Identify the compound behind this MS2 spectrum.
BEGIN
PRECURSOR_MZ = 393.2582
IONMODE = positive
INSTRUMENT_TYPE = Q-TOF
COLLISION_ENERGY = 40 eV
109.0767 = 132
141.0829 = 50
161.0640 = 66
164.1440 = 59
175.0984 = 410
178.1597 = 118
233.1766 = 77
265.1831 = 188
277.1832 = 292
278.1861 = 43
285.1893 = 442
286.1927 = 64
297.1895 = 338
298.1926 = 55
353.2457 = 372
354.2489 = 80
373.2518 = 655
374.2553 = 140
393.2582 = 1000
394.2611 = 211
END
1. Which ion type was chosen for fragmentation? [M+H]+
2. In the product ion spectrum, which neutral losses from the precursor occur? FH (hydrogen fluoride) to 373.2518
3. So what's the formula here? C20H30F2N6
4. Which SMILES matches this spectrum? C1CC2(CCCCC2)CCN1c1nnc(Cn2nc(C)cc2C)n1CC(F)F
